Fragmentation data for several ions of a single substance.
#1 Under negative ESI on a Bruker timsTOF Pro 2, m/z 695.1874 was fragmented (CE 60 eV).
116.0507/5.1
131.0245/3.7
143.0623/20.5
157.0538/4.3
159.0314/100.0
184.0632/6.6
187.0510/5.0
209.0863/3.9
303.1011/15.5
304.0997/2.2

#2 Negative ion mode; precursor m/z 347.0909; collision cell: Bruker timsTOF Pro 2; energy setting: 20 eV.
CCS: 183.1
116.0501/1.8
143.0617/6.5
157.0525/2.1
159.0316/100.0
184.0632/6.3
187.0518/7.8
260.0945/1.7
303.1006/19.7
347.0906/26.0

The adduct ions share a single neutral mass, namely 348.0973 from 695.1874 as [2M-H]-, 348.0982 from 347.0909 as [M-H]-.
{"formula": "C17H12N6O3", "fragments": "from the [M-H]- precursor, 303.1006 C16H11N6O-, 187.0518 C10H7N2O2-, 159.0316 C7H3N4O-, 143.0617 C9H7N2-", "smiles": "n1(-c2ccccc2)nc(C(=O)O)cc1C(=O)Nc1ccc2[nH]nnc2c1"}
